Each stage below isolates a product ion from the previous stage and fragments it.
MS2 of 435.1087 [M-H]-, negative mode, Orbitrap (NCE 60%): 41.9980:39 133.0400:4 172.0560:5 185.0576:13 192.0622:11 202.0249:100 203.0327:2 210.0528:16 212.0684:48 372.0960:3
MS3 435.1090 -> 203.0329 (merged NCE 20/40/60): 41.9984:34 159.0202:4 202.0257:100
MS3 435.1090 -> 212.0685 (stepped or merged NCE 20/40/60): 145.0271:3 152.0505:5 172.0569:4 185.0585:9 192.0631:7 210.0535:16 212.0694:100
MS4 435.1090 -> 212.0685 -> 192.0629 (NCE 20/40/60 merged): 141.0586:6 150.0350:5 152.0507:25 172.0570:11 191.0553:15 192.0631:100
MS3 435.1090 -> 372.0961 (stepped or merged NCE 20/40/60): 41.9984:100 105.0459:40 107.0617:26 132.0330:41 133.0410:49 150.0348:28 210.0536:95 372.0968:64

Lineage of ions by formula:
C20H15F4N4O3- -(C9H6FN3O3)-> C11H9F3N- -(FH)-> C11H8F2N-
FORMULA: C20H16F4N4O3
SMILES: Cc1cc(C(=O)N2CCC(F)(c3cccc(C(F)(F)F)c3)C2)nc2[nH]c(=O)[nH]c(=O)c12
